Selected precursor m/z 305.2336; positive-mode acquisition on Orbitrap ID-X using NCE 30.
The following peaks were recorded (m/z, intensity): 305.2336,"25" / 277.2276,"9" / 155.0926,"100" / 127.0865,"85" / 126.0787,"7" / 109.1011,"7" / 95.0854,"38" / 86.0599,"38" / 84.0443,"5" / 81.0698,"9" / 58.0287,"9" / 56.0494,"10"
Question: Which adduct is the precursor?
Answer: [M+H]+
Question: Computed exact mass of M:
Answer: 304.2263
Question: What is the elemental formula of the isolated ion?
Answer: C17H29N4O+
Question: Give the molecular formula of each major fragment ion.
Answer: 155.0926 C6H11N4O+; 109.1011 C8H13+; 95.0854 C7H11+; 86.0599 C4H8NO+; 84.0443 C4H6NO+; 81.0698 C6H9+; 58.0287 C2H4NO+; 56.0494 C3H6N+
Question: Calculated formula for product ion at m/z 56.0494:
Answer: C3H6N+
Question: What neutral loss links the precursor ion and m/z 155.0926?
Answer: C11H18
Question: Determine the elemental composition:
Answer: C17H28N4O
Question: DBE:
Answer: 6
Question: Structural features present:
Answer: secondary amine
Question: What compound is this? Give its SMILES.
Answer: c1cn(C2COCC2NC2CCC3(CCCCC3)CC2)nn1
